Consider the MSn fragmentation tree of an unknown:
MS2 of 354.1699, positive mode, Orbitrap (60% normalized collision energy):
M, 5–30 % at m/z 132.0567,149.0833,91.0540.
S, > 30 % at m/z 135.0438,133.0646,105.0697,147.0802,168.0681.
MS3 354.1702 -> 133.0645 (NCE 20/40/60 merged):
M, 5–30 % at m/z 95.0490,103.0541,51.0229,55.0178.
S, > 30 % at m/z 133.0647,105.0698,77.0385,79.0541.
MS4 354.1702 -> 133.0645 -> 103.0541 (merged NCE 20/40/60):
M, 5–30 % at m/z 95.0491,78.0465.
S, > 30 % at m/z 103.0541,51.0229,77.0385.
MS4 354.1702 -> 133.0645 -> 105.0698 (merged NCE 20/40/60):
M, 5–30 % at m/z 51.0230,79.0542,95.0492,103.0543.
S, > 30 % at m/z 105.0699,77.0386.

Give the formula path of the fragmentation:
C21H24NO4+ -(C12H15NO3)-> C9H9O+ -(CH2O)-> C8H7+
C21H24NO4+ -(C12H15NO3)-> C9H9O+ -(CO)-> C8H9+
{"adduct": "[M+H-H2O]+", "formula": "C21H25NO5", "smiles": "CC1(C)Cc2cccc(OCC(=O)NCC3(O)CCCc4occc43)c2O1"}
